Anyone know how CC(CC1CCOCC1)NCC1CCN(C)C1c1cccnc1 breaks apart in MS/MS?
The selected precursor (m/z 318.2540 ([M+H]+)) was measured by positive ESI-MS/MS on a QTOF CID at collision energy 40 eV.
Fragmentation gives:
large [>30%]: m/z 163.1240 156.1394 132.0816 120.0816
medium [5-30%]: m/z 175.1232 130.0655 125.0966 117.0585 84.0809 83.0734 83.0495 81.0705
small [<5%]: m/z 127.1131 114.0924 109.1008 83.0854 82.0653 67.0550
CCS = 181.9
